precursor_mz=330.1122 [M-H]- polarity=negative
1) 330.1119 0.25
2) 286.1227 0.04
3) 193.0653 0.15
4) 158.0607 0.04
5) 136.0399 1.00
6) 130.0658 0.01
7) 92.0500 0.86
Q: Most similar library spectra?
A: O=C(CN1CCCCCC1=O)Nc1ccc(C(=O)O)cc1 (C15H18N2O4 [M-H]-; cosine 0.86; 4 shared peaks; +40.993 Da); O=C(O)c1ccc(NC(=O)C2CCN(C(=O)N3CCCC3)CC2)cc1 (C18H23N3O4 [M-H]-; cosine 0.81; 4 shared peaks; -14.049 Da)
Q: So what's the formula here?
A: C21H17NO3
Q: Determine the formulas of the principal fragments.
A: 193.0653 C14H9O-, 136.0399 C7H6NO2-, 92.0500 C6H6N-
Q: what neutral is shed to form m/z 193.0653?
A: C7H7NO2
Q: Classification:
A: Benzoic acids and derivatives
Q: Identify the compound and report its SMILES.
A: CC(=CC(=O)Nc1ccccc1C(=O)O)c1ccc2ccccc2c1
Q: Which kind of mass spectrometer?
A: Orbitrap ID-X
Q: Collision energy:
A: NCE 20/30/60 merged
